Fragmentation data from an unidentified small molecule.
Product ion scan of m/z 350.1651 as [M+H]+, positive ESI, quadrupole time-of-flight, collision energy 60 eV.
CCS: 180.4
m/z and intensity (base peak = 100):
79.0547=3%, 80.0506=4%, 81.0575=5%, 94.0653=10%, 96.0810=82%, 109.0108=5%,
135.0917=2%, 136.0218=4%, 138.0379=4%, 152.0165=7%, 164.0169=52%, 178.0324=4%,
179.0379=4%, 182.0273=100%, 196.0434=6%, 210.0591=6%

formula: C16H23N5O2S
smiles: CCOC(=O)c1csc(C2CCN(Cc3nnc(C)n3C)CC2)n1
